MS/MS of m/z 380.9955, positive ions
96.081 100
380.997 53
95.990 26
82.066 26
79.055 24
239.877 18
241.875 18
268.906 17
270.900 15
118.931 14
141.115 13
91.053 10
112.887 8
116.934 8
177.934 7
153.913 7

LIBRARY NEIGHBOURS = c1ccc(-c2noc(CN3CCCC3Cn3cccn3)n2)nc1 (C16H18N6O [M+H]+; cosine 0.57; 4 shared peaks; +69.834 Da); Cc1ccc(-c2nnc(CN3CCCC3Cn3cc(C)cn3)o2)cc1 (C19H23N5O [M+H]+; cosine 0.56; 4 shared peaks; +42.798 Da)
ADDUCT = [M+H]+
NEUTRAL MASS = 379.9864
FORMULA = C12H17BrN2O3S2
FRAGMENTS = 268.906 C5H6BrN2O2S2+, 239.877 C4H3BrNO2S2+, 141.115 C8H15NO+, 96.081 C6H10N+, 95.990 C4H2NS+, 91.053 C7H7+, 82.066 C5H8N+, 79.055 C6H7+
GROUPS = sulfonamide; pyrrolidine; thiazole; aryl bromide
NAME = 2-[(5-bromo-4-methyl-1,3-thiazol-2-yl)sulfonyl]-7-oxa-2-azaspiro[4.5]decane
SMILES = Cc1nc(S(=O)(=O)N2CCC3(CCCOC3)C2)sc1Br
INSTRUMENT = Bruker timsTOF Pro 2
COLLISION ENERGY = 20/40/60 eV combined
CCS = 168.6
